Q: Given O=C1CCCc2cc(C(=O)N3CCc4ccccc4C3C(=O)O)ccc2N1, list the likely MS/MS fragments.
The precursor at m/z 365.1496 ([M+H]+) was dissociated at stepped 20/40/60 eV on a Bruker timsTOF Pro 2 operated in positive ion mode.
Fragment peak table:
105.0579 34
115.0548 44
116.0625 71
117.0644 64
132.0812 75
144.0574 43
145.0656 25
160.0762 40
171.0446 30
188.0718 999
Collision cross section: 192.2
